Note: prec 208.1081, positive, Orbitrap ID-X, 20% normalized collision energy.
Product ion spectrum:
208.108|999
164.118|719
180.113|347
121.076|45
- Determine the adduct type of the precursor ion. [M+H]+
- Monoisotopic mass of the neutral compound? 207.1008
- Which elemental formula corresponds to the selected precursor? C10H14N3O2+
- Annotate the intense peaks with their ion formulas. 180.113 C9H14N3O+; 164.118 C9H14N3+; 121.076 C7H9N2+
- Suggest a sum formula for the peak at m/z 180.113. C9H14N3O+
- Losses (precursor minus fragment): CO (carbon monoxide) to 180.113, CO2 (carbon dioxide) to 164.118
- Which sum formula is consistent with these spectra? C10H13N3O2
- Unsaturation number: 6
- Substructure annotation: carboxylic acid, secondary amine, pyridine, piperazine
- Compound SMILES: O=C(O)c1cc(N2CCNCC2)ccn1
- Which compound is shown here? 4-(piperazin-1-yl)pyridine-2-carboxylic acid
